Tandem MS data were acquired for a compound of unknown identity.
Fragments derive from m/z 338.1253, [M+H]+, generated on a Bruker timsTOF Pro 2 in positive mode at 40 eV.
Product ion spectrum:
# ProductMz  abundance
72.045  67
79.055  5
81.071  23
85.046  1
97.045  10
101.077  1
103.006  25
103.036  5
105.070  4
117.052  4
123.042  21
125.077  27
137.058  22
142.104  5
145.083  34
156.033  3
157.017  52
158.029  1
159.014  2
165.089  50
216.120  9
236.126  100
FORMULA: C14H19ClF3N3O
SMILES: O=C(CCn1cc(Cl)cn1)NC1CCCCC1CC(F)(F)F
NAME: 3-(4-chloro-1H-pyrazol-1-yl)-N-[(1S,2S)-2-(2,2,2-trifluoroethyl)cyclohexyl]propanamide
